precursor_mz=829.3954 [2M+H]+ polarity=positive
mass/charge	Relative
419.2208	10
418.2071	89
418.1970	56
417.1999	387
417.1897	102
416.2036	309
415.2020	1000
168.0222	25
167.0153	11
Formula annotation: C21H27ClN6O. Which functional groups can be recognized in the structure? tertiary amine; pyridine; piperidine; imidazole; aryl chloride. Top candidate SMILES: C1CC(n2ncc(N(C)C(C)C)cc2=O)CN(Cc2cnc3ccc(Cl)cn23)C1. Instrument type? Bruker timsTOF Pro 2. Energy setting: 20 eV. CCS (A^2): 278.3.
